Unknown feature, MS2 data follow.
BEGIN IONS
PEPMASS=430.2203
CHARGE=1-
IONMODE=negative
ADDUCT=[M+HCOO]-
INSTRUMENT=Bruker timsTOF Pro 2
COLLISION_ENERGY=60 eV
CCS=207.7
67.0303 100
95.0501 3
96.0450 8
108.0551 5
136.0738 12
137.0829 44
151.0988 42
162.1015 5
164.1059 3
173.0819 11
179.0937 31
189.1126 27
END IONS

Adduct [M+HCOO]- -> M = 430.2203 - 44.9982 = 385.2221 Da
Mass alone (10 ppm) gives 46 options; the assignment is C19H27N7O2, error -1.4 ppm, RDBE 10.
Fragment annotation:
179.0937 C8H11N4O-, loss of C12H17N3O3
151.0988 C7H11N4-, loss of C13H17N3O4
137.0829 C6H9N4-, loss of C14H19N3O4
108.0551 C5H6N3-, loss of C15H22N4O4
96.0450 C5H6NO-, loss of C15H22N6O3
67.0303 C3H3N2-, loss of C17H25N5O4
Cleaved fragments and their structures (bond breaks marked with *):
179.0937 *C(O)CN(*)c1cc(N(C)C)ncn1
151.0988 *CN(*)c1cc(N(C)C)ncn1
137.0829 *N(*)c1cc(N(C)C)ncn1
96.0450 *NC(=O)C1CC(*)C1
Compound: CN(C)c1cc(N2CC(O)CC2CNC(=O)C2CC(n3cccn3)C2)ncn1; Formula: C19H27N7O2
Isomers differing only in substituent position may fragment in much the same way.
